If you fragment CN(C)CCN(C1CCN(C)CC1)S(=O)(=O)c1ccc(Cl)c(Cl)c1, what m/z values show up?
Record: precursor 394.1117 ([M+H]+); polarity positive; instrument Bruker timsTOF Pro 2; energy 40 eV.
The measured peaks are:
70.0656:12 72.0811:4 82.0655:2 96.0817:5 98.0973:100 321.0227:2 349.0537:8
